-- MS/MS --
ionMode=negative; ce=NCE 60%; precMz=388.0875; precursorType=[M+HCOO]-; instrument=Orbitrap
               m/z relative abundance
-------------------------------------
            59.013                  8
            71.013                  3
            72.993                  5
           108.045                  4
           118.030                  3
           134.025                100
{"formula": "C14H17NO9", "smiles": "O=C1C(OC2OC(CO)C(O)C(O)C2O)Oc2ccccc2N1O", "name": "DIBOA beta-D-glucoside"}
